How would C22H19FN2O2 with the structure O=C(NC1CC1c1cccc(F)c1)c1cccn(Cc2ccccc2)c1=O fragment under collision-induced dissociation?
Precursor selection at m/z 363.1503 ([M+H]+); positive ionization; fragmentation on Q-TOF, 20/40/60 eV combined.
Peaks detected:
strong (>30%): 91.0544 [C7H7+] 212.0711 [C13H10NO2+]
medium (5-30%): 135.0607 [C9H8F+] 363.1511 [C22H20FN2O2+]
weak (<5%): 115.0545 [C9H7+]
CCS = 194.5
